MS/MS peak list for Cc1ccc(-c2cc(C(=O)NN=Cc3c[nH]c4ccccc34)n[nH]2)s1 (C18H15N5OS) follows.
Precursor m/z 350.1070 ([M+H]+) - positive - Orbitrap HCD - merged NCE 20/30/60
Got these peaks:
# strong (over 30%)
116.0493 [C8H6N+] 143.0602 [C9H7N2+] 160.0868 [C9H10N3+] 209.0380 350.1065 [C18H16N5OS+]
# medium (5 to 30%)
91.0540 111.0261 134.0599 135.0262 136.0215 142.0525 [C9H6N2+] 191.0274 [C9H7N2OS+] 208.0539 [C9H10N3OS+]
# weak (up to 5%)
118.0650 [C8H8N+] 134.0183 233.0494 [C10H9N4OS+]
